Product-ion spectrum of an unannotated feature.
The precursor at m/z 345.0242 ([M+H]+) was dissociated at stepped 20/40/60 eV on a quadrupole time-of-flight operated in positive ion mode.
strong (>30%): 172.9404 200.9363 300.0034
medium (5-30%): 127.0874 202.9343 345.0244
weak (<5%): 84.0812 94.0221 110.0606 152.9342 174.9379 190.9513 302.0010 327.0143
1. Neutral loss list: CH3NO (formamide (or NH3 + CO)) to 300.0034
2. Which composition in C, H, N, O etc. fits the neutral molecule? C13H14BrFN2O3
3. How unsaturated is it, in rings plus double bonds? 7
4. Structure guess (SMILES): C1CCN(C(=O)c2ccc(Br)c(F)c2)CC1(O)C(N)=O
5. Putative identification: 1-(4-bromo-3-fluorobenzoyl)-3-hydroxypiperidine-3-carboxamide
